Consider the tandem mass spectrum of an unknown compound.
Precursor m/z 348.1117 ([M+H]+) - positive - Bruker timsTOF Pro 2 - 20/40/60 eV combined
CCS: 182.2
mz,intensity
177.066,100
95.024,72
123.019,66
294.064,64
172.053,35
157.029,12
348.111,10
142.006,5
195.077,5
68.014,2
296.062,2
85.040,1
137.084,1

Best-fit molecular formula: C17H18ClN3O3. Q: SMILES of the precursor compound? COc1ccc(Cl)cc1N(C)C(=O)c1cnc(OCC2CC2)cn1. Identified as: N-(5-chloro-2-methoxyphenyl)-5-(cyclopropylmethoxy)-N-methylpyrazine-2-carboxamide.
